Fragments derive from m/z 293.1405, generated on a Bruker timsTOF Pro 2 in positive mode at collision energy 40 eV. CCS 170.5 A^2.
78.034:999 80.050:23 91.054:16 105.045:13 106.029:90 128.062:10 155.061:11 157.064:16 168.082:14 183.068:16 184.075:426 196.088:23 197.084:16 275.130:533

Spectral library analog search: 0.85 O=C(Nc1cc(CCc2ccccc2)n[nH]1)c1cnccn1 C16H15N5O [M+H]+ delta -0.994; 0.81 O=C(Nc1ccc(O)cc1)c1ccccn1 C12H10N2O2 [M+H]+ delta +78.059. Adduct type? [M+H]+. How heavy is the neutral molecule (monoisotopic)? 292.1324. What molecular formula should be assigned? C17H16N4O. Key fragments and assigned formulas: 275.130 C17H15N4+; 106.029 C6H4NO+; 78.034 C5H4N+. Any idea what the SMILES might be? O=C(Nc1cc(CCc2ccccc2)n[nH]1)c1ccccn1.
